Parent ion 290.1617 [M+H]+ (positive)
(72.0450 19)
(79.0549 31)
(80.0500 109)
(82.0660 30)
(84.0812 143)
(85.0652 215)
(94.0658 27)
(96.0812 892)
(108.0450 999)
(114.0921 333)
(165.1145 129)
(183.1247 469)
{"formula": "C14H19N5O2", "diagnostic_ions": "84.0812 = tetrahydropyridinium (piperidine type)", "smiles": "[nH]1ccc(C)c1C(=O)N1CCCC(O)(Cn2ccnn2)C1", "instrument": "Bruker timsTOF Pro 2", "collision_energy": "40 eV"}
